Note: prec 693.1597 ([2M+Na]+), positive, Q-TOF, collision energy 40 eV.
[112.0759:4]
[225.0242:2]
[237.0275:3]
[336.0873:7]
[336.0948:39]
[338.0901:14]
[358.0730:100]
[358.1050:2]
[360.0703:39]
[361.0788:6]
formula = C16H18ClN3OS
fragments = 112.0759 C6H10NO+
groups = amide, secondary amine, benzene ring, piperidine, thiazole, aryl chloride
smiles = O=C(Nc1ncc(Cc2cccc(Cl)c2)s1)C1CCCNC1
